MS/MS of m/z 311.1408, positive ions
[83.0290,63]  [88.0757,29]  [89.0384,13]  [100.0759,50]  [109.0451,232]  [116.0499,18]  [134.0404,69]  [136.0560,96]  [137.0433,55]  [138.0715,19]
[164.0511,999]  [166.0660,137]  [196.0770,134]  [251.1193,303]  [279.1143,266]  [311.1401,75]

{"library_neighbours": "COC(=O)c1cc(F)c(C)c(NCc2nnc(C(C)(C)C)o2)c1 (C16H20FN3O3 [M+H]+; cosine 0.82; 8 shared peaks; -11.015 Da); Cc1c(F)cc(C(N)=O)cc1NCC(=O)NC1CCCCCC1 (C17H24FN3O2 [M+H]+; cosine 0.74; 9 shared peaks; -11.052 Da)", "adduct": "[M+H]+", "neutral_mass": "310.1329", "formula": "C15H19FN2O4", "neutral_losses": "CH4O (methanol) to 279.1143", "diagnostic_ions": "109.0451 = fluorobenzyl, 100.0759 = methylene-morpholinium", "smiles": "COC(=O)c1cc(F)c(C)c(NCC(=O)N2CCOCC2)c1", "name": "methyl 3-fluoro-4-methyl-5-{[2-(morpholin-4-yl)-2-oxoethyl]amino}benzoate", "instrument": "Bruker timsTOF Pro 2", "collision_energy": "20/40/60 eV combined", "ccs": "172.6"}
